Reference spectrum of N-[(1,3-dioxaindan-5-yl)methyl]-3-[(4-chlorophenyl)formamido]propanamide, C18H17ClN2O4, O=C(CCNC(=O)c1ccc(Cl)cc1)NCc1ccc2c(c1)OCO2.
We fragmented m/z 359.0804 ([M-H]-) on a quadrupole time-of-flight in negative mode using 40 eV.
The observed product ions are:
204.0684:19 192.0666:60 174.0550:3 164.0715:19 162.0555:29 154.0068:100 150.0558:27 148.0399:9 146.0601:15 134.0607:10 132.0441:3 131.0370:3 122.0610:15 121.0290:33 120.0450:29 93.0347:13 92.0506:23 91.0220:3 91.0194:10 77.0380:3
CCS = 182.9
